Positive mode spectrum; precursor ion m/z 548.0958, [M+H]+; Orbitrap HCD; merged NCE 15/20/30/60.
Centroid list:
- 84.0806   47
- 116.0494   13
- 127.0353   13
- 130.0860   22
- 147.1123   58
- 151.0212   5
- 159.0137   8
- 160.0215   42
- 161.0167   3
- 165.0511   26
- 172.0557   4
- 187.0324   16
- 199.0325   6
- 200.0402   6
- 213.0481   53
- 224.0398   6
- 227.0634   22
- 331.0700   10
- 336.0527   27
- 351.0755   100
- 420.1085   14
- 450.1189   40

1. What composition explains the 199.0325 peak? C11H7N2S+
2. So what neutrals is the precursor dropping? H3O4P (phosphoric acid) to 450.1189
3. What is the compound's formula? C23H20F2N5O5PS
4. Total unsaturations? 16
5. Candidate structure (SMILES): c1(F)cc(F)ccc1C(Cn1cncn1)(OCOP(=O)(O)O)C(C)c1nc(-c2ccc(C#N)cc2)cs1
6. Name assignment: Fosravuconazole
